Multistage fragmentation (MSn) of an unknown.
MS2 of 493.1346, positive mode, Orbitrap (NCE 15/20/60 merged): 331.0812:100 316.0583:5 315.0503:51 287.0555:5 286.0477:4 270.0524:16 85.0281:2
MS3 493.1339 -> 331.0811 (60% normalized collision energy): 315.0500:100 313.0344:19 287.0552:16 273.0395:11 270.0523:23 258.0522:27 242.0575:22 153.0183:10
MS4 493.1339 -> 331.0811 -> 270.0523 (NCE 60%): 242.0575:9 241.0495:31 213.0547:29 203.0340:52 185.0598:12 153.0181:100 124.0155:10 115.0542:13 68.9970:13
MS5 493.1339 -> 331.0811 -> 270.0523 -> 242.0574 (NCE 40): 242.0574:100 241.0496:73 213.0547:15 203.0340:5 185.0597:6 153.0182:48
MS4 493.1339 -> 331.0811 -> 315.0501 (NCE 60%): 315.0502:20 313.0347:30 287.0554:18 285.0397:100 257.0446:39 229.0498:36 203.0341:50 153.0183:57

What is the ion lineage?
C23H25O12+ -(C6H10O5)-> C17H15O7+ -(C2H5O2)-> C15H10O5+ -(CO)-> C14H10O4+
C23H25O12+ -(C6H10O5)-> C17H15O7+ -(CH4)-> C16H11O7+
1. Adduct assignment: [M+H]+
2. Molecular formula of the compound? C23H24O12
3. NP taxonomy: Shikimates and Phenylpropanoids; Flavonoids; Flavones
4. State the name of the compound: Tricin 5-glucoside
5. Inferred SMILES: OC1C(O)C(CO)OC(Oc2cc(O)cc3oc(-c4cc(OC)c(O)c(OC)c4)cc(=O)c23)C1O
6. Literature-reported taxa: Oryza sativa, Vellozia lilacina, Vellozia glabra, Vellozia epidendroides, among others
